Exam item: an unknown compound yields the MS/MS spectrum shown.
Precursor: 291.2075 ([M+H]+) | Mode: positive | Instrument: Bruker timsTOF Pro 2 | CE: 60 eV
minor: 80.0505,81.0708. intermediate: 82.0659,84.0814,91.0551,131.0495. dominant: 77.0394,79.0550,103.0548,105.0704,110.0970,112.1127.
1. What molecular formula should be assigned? C17H26N2O2
2. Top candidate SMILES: COCc1cccc(CC(=O)NCCC2CCCNC2)c1
